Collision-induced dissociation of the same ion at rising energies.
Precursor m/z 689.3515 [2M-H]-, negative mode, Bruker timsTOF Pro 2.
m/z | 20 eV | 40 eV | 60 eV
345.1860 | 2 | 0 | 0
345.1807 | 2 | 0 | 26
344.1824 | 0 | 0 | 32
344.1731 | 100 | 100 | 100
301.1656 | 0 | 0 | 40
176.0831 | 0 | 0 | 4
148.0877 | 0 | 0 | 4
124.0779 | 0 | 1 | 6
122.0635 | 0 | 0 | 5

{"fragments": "344.1731 C17H22N5O3-", "formula": "C17H23N5O3", "smiles": "CCC(C)c1cc(C(=O)N2CCCC(c3cc(C(N)=O)[nH]n3)C2)on1"}
